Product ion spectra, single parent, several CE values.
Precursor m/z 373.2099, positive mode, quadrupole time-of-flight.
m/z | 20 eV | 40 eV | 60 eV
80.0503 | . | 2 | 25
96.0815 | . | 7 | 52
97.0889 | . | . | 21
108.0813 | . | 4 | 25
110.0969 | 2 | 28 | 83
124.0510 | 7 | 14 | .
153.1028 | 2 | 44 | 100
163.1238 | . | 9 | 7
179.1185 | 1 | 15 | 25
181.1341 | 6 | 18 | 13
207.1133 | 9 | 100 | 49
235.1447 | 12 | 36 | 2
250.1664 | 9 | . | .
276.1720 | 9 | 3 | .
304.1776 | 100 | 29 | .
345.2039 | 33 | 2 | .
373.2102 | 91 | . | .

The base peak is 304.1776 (C15H22N5O2+) when the collision energy is low and 153.1028 (C8H13N2O+) when it is high.
Which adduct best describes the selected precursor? [M+H]+. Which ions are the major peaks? 304.1776 C15H22N5O2+, 235.1447 C13H19N2O2+, 207.1133 C11H15N2O2+, 181.1341 C10H17N2O+, 179.1185 C10H15N2O+, 153.1028 C8H13N2O+, 124.0510 C5H6N3O+, 110.0969 C7H12N+. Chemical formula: C17H24N8O2. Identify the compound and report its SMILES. O=C(CCn1ccnn1)N1CC2CCCN(C(=O)CCn3ccnn3)C2C1.
